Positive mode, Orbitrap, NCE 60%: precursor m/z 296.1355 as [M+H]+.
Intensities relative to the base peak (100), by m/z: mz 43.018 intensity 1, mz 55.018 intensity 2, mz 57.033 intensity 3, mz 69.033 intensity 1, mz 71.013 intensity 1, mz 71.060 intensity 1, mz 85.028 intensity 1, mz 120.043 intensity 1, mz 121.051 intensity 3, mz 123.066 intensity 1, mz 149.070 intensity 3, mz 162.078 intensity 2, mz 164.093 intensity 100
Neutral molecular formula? C12H17N5O4. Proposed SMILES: CN(C)c1ncnc2c1ncn2C1OC(CO)C(O)C1O. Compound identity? N6,N6-Dimethyladenosine.
